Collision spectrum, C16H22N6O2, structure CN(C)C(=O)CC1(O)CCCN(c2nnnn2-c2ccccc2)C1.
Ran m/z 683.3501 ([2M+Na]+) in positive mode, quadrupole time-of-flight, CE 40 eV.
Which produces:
353.171 / 100
164.068 / 19
151.061 / 17
325.165 / 13
238.096 / 11
162.053 / 3
310.153 / 3
CCS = 250.4
